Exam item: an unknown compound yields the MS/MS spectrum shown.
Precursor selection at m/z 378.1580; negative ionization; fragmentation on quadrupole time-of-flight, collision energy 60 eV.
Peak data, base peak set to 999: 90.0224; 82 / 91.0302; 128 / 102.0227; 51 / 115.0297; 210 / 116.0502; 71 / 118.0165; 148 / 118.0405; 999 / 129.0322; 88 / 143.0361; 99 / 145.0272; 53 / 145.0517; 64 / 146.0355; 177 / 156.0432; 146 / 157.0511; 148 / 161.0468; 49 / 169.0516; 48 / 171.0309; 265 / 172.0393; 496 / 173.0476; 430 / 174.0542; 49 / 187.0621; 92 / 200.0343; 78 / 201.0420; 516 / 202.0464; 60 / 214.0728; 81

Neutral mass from [M-H]-: 378.1580 + 1.0073 = 379.1653 Da.
A 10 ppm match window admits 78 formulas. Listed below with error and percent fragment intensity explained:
C17H22FN5O4 -0.8 ppm, 99%
C20H21N5O3 +2.2 ppm, 99%
C15H22ClN9O +4.5 ppm, 100%
C14H22N9O2P +4.9 ppm, 100%
Rather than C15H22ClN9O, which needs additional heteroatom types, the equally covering C20H21N5O3 is selected (+2.2 ppm, RDBE 13).
Interpreting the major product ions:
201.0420 C9H5N4O2-, loss of C11H15NO
187.0621 C9H7N4O-, loss of C11H13NO2
173.0476 C8H5N4O-, loss of C12H15NO2
172.0393 C10H6NO2-, loss of C10H14N4O
171.0309 C8H3N4O-, loss of C12H17NO2
157.0511 C8H5N4-, loss of C12H15NO3
146.0355 C7H4N3O-, loss of C13H16N2O2
143.0361 C7H3N4-, loss of C13H17NO3
118.0405 C6H4N3-, loss of C14H16N2O3
For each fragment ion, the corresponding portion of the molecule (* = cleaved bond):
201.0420 *C(=O)C(*)NC(=O)c1ccc2nncn2c1
187.0621 *CC(*)NC(=O)c1ccc2nncn2c1
173.0476 *C(*)NC(=O)c1ccc2nncn2c1
172.0393 *C(=O)NC(Cc1ccccc1)C(*)=O
It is N-[1-(morpholin-4-yl)-1-oxo-3-phenylpropan-2-yl]-[1,2,4]triazolo[4,3-a]pyridine-6-carboxamide, C20H21N5O3; SMILES string N(C(=O)c1ccc2nncn2c1)C(Cc1ccccc1)C(=O)N1CCOCC1.
Positional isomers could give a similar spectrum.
